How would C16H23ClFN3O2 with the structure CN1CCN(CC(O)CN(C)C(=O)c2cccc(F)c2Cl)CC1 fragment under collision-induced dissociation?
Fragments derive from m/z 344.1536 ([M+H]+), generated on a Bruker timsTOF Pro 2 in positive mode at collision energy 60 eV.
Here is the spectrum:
(70.0654, 4)  (97.0762, 3)  (108.9843, 4)  (124.0997, 3)  (128.9907, 32)  (156.9858, 100)
